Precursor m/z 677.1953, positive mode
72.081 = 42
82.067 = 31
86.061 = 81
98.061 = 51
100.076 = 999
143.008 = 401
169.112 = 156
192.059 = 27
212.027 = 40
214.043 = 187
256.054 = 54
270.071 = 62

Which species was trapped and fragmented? [2M+H]+
Monoisotopic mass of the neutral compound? 338.0946
Give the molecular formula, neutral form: C15H16ClFN4O2
Assigned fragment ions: 256.054 C12H12ClFNO2+, 214.043 C10H10ClFNO+, 100.076 C5H10NO+, 98.061 C5H8NO+, 86.061 C4H8NO+
Report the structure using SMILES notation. O=C(Cc1c(F)cccc1Cl)N1CCOC(Cn2ccnn2)C1
Instrument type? Bruker timsTOF Pro 2
Energy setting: 60 eV
CCS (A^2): 236.9
